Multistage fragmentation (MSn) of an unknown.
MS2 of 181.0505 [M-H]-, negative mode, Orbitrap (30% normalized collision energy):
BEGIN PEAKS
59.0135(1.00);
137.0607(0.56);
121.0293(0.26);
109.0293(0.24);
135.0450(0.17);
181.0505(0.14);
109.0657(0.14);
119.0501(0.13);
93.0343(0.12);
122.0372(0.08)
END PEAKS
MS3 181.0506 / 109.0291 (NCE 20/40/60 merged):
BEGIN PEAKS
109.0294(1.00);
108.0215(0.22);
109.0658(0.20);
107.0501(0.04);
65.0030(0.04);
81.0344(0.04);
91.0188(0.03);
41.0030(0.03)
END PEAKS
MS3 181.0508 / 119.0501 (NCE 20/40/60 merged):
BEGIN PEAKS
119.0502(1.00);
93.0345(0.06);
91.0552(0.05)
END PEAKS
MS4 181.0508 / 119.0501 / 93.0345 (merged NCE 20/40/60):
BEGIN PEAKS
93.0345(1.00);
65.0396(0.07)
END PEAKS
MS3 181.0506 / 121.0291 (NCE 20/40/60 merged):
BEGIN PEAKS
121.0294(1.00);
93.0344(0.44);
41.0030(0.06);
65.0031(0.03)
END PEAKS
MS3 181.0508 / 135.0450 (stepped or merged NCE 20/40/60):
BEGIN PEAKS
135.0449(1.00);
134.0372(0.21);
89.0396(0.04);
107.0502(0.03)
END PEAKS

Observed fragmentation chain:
C9H9O4-, minus C3H4O2 gives C6H5O2-
C9H9O4-, minus CH2O3 gives C8H7O-, minus C2H2 gives C6H5O-
C9H9O4-, minus C2H4O2 gives C7H5O2-
C9H9O4-, minus CH2O2 gives C8H7O2-
Q: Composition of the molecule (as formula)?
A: C9H10O4
Q: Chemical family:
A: Phenylpropanoic acids
Q: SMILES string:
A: O=C(O)CCc1ccc(O)c(O)c1
Q: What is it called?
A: Dihydrocaffeic acid
